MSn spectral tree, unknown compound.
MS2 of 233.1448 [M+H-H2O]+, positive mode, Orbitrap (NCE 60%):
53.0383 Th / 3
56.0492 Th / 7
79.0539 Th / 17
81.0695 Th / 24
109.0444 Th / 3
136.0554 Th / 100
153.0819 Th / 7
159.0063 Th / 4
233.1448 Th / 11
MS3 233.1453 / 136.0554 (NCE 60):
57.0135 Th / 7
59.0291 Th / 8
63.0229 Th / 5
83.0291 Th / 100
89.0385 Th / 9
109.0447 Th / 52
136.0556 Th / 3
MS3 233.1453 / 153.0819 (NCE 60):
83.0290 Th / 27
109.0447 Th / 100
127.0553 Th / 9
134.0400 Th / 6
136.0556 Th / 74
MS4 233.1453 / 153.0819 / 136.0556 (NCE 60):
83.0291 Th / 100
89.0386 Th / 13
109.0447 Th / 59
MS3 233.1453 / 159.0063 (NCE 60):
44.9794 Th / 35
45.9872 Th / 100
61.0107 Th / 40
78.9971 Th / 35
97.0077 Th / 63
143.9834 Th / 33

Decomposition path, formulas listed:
C14H18FN2+, minus C6H11N gives C8H7FN+
{"formula": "C14H19FN2O", "smiles": "O=C(NC1CCCC1CN)c1cc(C)cc(F)c1"}
